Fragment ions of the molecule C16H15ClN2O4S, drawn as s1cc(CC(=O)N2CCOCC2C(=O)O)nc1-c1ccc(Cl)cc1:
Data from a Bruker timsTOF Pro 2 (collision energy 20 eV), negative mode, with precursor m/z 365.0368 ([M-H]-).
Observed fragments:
130.0504	100	C5H8NO3-
184.0440	5
207.9989	70	C10H7ClNS-
233.9780	32	C11H5ClNOS-
251.9890	33
321.0466	63	C15H14ClN2O2S-
365.0359	36	C16H14ClN2O4S-
Collision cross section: 256.9
